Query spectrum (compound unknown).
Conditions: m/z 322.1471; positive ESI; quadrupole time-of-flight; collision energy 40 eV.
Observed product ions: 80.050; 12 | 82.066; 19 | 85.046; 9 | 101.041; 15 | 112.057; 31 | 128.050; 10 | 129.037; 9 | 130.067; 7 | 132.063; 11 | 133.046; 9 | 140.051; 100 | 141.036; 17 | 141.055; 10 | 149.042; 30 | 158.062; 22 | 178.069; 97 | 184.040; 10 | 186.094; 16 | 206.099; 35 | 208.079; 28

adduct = [M+H]+
formula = C14H21F2NO5
smiles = CCOC(=O)C(F)(F)C1(O)CCN(C(=O)OCC2CC2)CC1
